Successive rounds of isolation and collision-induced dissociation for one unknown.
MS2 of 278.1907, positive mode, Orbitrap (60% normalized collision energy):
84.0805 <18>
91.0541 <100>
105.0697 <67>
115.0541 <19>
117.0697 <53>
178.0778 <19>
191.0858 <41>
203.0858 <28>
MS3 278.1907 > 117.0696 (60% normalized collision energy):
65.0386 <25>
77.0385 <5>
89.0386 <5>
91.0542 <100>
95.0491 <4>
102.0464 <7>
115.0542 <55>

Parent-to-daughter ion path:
C20H24N+ -(C11H15N)-> C9H9+
{"adduct": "[M+H]+", "formula": "C20H23N", "smiles": "CN(C)CCC=C1c2ccccc2CCc2ccccc21", "name": "amitriptyline"}
